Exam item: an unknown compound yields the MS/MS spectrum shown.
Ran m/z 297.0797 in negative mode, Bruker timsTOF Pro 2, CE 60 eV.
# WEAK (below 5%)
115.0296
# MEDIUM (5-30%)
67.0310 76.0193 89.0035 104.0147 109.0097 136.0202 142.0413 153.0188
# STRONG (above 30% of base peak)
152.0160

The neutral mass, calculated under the [M-H]- assumption, is 297.0797 + 1.0073 = 298.0870 Da.
Against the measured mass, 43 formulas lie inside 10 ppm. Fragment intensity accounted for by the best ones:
C8H11FN10S -1.1 ppm, 100%
C15H11FN4O2 +1.3 ppm, 100%
C18H10N4O +5.1 ppm, 100%
C15H14N4OS -6.2 ppm, 100%
Candidates C15H11FN4O2 and C18H10N4O explain the spectrum equally; C15H11FN4O2 is correct (+1.3 ppm, RDBE 12).
Fragment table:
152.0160 C7H3FNO2-, loss of C8H7N3
142.0413 C8H4N3-, loss of C7H6FNO2
136.0202 C7H3FNO-, loss of C8H7N3O
109.0097 C6H2FO-, loss of C9H8N4O
104.0147 C6H2NO-, loss of C9H8FN3O
89.0035 C6HO-, loss of C9H9FN4O
76.0193 C5H2N-, loss of C10H8FN3O2
Solution: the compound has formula C15H11FN4O2 and SMILES O=C(Nc1cc(F)ccc1O)c1cc(-n2cccn2)ccn1.
